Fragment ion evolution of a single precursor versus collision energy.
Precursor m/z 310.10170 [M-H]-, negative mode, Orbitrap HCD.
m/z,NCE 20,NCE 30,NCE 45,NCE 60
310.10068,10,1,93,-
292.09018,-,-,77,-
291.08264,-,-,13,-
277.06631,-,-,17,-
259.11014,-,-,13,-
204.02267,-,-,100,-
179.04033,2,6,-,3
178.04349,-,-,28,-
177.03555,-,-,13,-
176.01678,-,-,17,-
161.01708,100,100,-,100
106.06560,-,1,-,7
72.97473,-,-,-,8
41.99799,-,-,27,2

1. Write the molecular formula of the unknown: C17H17N3OS
2. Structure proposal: c1cc(C)ccc1NC(=O)CSCc1nc2ccccc2[nH]1
